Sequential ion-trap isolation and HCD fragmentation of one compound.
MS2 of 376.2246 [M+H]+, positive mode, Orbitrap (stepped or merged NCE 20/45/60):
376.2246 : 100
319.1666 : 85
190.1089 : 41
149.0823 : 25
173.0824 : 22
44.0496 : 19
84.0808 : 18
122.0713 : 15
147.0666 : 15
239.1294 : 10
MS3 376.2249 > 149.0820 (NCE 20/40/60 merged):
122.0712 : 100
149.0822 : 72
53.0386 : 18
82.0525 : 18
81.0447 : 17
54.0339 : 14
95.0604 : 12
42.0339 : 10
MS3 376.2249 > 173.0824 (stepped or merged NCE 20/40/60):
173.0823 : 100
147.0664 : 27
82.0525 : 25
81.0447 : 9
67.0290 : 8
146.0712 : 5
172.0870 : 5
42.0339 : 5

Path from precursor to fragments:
C21H26N7+ -(C12H17N3)-> C9H9N4+
1. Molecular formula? C21H25N7
2. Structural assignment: Cc1cc(Nc2cc(N3CCN(C)CC3)nc(C=Cc3ccccc3)n2)n[nH]1
